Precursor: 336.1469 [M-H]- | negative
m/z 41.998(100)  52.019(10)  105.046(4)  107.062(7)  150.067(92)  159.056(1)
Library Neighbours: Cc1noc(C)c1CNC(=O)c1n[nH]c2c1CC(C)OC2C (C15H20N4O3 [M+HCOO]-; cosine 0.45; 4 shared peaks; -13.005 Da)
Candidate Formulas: C18H19N5O2 (+0.9 ppm), C10H20F5N5O2 (+1.4 ppm), C12H25Cl2N7 (-2.0 ppm), C10H23N7O4S (+2.8 ppm), C17H23NO6 (+4.9 ppm); 19 CHNOPSFCl formulas within 5 ppm
Formula: C18H19N5O2
Precursor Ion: C18H18N5O2-
Fragments: 150.067 C7H8N3O-; 52.019 C3H2N-; 41.998 CNO-
Smiles: CC(Cc1nc(-c2ccccc2)no1)NC(=O)c1n[nH]c2c1CCC2
Instrument: Orbitrap ID-X, MSn scans merged into one pseudo-MS2
Collision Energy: NCE 15/20/40/60 merged
